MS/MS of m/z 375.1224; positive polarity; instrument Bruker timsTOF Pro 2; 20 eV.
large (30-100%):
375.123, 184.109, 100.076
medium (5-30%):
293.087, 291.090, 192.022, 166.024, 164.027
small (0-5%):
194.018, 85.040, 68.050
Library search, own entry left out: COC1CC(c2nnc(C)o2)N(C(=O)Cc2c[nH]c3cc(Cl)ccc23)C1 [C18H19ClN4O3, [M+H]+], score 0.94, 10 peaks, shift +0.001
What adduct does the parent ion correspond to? [M+H]+
Enter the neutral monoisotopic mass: 374.1146
Neutral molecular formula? C18H19ClN4O3
Exercise: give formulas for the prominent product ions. 291.090 C15H16ClN2O2+; 192.022 C10H7ClNO+; 184.109 C8H14N3O2+; 164.027 C9H7ClN+; 100.076 C5H10NO+; 68.050 C4H6N+
Deduced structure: COC1CC(c2nnc(C)o2)N(C(=O)Cc2c[nH]c3ccc(Cl)cc23)C1
